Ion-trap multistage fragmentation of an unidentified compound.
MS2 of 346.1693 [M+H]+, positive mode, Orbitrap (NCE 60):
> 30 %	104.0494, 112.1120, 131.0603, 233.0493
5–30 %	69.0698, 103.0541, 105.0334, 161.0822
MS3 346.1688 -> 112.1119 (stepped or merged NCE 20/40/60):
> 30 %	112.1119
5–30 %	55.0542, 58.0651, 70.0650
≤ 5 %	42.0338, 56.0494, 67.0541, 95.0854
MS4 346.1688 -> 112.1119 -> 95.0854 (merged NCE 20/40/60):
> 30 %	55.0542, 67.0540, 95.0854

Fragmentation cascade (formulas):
C17H24N5OS+ -(C10H10N4OS)-> C7H14N+ -(H3N)-> C7H11+
{"formula": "C17H23N5OS", "smiles": "CC1CCCC(C)N1C(=O)CSc1nnc(-c2ccccc2)n1N"}
